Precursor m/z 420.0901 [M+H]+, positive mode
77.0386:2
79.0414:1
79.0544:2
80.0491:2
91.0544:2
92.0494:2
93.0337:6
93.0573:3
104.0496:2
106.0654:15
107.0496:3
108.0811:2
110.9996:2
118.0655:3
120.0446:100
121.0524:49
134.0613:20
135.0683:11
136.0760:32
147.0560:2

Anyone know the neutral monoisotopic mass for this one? 419.0819. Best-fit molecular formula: C18H18ClN5O3S. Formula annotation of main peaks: 136.0760 C8H10NO+; 134.0613 C8H8NO+; 120.0446 C7H6NO+; 118.0655 C8H8N+; 107.0496 C7H7O+; 106.0654 C7H8N+; 93.0337 C6H5O+. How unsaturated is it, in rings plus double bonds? 12. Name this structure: 3-chloro-N-[(1-cyclopropyl-1H-1,2,3,4-tetrazol-5-yl)methyl]-N-(2-methoxyphenyl)benzene-1-sulfonamide. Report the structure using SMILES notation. COc1ccccc1N(Cc1nnnn1C1CC1)S(=O)(=O)c1cccc(Cl)c1. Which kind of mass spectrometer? Bruker timsTOF Pro 2. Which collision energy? 60 eV. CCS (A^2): 188.6.
